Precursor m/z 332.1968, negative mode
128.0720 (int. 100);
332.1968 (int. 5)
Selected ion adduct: [M-H]-. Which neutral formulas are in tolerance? C18H30ClF2N (+1.8 ppm), C18H27N3O3 (-3.5 ppm), C16H32NO4P (-8.5 ppm); 17 CHNOPSFCl formulas within 10 ppm. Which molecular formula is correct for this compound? C18H27N3O3. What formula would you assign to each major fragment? 128.0720 C6H10NO2-. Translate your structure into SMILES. CN(C)CC(Cc1ccccc1)NC(=O)N1CCCC(C(=O)O)C1. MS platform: Bruker timsTOF Pro 2. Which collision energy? 20 eV. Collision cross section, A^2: 183.0.
